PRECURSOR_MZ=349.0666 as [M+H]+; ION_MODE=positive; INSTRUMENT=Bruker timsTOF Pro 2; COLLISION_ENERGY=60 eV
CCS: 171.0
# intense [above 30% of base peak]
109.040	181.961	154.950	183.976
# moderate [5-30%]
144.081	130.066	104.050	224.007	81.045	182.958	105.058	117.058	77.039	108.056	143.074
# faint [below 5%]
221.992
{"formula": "C15H17BrN4O", "precursor_ion": "C15H18BrN4O+", "smiles": "Cc1nc(C(=O)NC2CCN(c3ccccc3Br)C2)c[nH]1", "name": "N-[1-(2-bromophenyl)pyrrolidin-3-yl]-2-methyl-1H-imidazole-4-carboxamide"}
